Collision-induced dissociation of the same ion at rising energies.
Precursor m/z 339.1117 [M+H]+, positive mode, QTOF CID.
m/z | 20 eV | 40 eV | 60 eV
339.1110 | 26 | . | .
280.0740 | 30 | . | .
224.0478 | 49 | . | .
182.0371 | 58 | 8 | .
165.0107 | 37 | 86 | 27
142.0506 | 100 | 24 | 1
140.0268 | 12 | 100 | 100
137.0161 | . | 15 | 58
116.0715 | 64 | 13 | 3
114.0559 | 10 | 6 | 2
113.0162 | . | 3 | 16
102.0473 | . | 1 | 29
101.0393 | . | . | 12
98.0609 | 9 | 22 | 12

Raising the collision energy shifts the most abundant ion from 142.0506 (C6H8NO3+) to 140.0268 (C7H7ClN+).
Based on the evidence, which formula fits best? C16H19ClN2O4. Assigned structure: CC(=O)NC(CC(=O)N1CCC(C(=O)O)C1)c1ccc(Cl)cc1.
